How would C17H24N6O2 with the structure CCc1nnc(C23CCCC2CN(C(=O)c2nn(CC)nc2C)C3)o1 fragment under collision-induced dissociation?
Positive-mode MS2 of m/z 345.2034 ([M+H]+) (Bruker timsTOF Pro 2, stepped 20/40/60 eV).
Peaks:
{110.0354, 29} {138.0669, 85} {206.1294, 3} {234.1246, 11} {345.2040, 100}
CCS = 182.3
